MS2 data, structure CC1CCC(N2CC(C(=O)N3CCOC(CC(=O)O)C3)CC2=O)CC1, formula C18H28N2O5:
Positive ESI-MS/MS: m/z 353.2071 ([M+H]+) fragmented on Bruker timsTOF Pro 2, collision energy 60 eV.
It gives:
82.067 10 | 84.046 30 | 85.029 43 | 86.061 100 | 88.040 8 | 96.080 5 | 97.102 52 | 98.061 4 | 100.076 14 | 110.062 16 | 112.040 6 | 126.055 7 | 126.127 15 | 128.071 45 | 130.053 5 | 140.071 32 | 146.082 23 | 168.066 22 | 182.082 19
